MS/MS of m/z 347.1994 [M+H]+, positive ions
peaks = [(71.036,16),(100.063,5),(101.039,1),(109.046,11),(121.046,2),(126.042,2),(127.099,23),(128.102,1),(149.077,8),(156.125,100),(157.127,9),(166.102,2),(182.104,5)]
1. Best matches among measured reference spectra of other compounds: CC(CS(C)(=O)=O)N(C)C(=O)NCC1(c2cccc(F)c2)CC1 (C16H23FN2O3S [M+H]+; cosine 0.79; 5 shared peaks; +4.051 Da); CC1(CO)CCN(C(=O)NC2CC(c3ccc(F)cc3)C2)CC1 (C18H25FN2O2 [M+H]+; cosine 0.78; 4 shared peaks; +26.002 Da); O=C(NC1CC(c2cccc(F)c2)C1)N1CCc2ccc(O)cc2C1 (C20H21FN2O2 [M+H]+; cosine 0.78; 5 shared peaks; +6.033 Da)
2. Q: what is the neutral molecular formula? C17H23FN6O
3. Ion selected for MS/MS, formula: C17H24FN6O+
4. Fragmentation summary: 156.125 C6H14N5+, 127.099 C5H11N4+, 71.036 CH3N4+
5. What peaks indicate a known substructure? 109.046 = fluorobenzyl
6. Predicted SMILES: CCCCn1nnnc1CNC(=O)NCC1(c2cccc(F)c2)CC1
7. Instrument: Bruker timsTOF Pro 2
8. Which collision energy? stepped 20/40/60 eV
9. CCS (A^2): 178.2
